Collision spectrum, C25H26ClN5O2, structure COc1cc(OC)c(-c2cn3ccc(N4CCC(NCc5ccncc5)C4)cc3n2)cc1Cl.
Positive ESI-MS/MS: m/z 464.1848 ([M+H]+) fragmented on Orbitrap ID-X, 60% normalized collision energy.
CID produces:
147.091[28] "C9H11N2+"
272.059[26] "C14H11ClN3O+"
300.054[24] "C15H11ClN3O2+"
301.062[26]
302.070[36]
315.077[99] "C16H14ClN3O2+"
316.085[100] "C16H15ClN3O2+"
330.100[19] "C17H17ClN3O2+"
